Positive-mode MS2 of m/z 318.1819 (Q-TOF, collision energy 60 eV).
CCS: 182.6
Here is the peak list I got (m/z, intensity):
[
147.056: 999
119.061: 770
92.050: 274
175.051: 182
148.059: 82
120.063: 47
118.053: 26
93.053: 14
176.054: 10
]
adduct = [M+H]+
neutral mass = 317.1739
candidate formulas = C17H23N3O3 (+2.2 ppm), C15H28NO4P (-3.1 ppm), C15H20FN7 (-5.7 ppm); 22 CHNOPSFCl formulas within 10 ppm
formula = C17H23N3O3
smiles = CC(C)COC1CCN(C(=O)c2ccc3[nH]c(=O)n(C)c3c2)C1
name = 1-methyl-6-[3-(2-methylpropoxy)pyrrolidine-1-carbonyl]-2,3-dihydro-1H-1,3-benzodiazol-2-one
